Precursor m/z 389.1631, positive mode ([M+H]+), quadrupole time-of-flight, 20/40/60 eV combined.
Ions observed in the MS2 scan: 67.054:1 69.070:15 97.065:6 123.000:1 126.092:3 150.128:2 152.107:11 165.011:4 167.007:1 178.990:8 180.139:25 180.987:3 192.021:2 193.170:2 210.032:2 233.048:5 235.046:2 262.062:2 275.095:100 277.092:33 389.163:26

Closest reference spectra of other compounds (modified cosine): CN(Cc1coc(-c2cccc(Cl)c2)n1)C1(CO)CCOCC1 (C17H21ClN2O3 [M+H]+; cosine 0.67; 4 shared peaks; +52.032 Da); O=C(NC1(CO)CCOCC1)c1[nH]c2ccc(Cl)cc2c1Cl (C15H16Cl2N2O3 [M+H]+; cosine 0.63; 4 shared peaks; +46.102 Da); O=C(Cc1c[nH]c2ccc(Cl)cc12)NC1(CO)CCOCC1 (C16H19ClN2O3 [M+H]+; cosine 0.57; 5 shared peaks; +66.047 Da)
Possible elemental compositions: C21H25ClN2O3 (+1.2 ppm), C14H19F3N8O2 (-6.4 ppm), C16H31ClF2N2S2 (-7.0 ppm); 117 CHNOPSFCl formulas within 10 ppm
Q: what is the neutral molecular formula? C21H25ClN2O3
What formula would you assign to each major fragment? 275.095 C15H16ClN2O+, 180.139 C11H18NO+, 69.070 C5H9+
Functional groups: amide; benzene ring; pyrrolidine; furan; aryl chloride
Proposed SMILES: CN(CC1CCCN1C(=O)C1(C)CCC1)C(=O)c1cc2cccc(Cl)c2o1
